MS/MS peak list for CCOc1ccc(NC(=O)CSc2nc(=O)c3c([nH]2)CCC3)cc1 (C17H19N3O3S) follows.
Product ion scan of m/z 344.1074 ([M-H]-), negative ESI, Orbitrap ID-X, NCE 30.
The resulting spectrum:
strong (>30%): 270.1237
medium (5-30%): 167.0275 181.0430 241.0846
weak (<5%): 207.0223
